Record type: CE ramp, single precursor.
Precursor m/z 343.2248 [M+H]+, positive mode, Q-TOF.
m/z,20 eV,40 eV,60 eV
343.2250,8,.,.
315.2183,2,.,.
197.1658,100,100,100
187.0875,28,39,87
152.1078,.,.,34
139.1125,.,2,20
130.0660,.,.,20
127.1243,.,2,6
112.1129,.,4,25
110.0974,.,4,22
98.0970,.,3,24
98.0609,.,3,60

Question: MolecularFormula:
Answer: C18H26N6O
Question: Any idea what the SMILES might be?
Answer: CC1CN(C(=O)CCCn2nnc(-c3ccccc3)n2)CC1(C)CN
